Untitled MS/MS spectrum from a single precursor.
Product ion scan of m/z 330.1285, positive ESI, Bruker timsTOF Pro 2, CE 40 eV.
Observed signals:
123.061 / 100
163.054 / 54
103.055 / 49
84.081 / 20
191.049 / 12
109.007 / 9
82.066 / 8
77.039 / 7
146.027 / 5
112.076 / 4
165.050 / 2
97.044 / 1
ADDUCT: [M+H]+
FORMULA: C14H20FN3O3S
GROUPS: amide, sulfonamide, benzene ring, piperidine, aryl fluoride
SMILES: CC(NC(=O)C1CCN(S(N)(=O)=O)CC1)c1cccc(F)c1
